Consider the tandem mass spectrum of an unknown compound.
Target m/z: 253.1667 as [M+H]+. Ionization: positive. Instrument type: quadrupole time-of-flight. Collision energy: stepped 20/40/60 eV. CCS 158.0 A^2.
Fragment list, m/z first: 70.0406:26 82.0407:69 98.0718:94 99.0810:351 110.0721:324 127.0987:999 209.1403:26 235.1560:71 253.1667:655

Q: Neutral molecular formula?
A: C12H20N4O2
Q: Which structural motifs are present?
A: amide
Q: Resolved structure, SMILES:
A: C1COC(C)C(C(=O)NCc2ncnn2CC)C1
Q: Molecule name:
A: N-[(1-ethyl-1H-1,2,4-triazol-5-yl)methyl]-2-methyloxane-3-carboxamide
